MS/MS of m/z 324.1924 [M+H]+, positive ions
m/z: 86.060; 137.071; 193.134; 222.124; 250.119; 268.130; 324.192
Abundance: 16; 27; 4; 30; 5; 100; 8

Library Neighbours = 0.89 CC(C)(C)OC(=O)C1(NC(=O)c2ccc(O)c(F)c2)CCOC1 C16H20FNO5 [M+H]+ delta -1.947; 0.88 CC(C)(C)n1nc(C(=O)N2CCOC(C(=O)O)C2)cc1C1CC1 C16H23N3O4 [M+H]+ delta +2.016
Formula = C16H25N3O4
Fragments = 268.130 C12H18N3O4+; 250.119 C12H16N3O3+; 222.124 C11H16N3O2+; 193.134 C11H17N2O+; 137.071 C7H9N2O+; 86.060 C4H8NO+
Neutral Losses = C4H8 (butene) to 268.130
Smiles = CC(C)c1cc(C(=O)N2CCOCC2C(=O)O)nn1C(C)(C)C
Instrument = Bruker timsTOF Pro 2
Collision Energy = 20 eV
Ccs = 179.7
